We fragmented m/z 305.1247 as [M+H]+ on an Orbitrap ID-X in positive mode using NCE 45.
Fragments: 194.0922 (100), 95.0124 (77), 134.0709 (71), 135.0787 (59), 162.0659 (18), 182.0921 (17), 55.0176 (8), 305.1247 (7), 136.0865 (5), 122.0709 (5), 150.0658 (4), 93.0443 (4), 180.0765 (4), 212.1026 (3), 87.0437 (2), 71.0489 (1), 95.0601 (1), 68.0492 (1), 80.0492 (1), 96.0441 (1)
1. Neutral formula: C14H16N4O4
2. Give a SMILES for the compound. COC(=O)C1CCc2nnc(CNC(=O)c3ccco3)n2C1
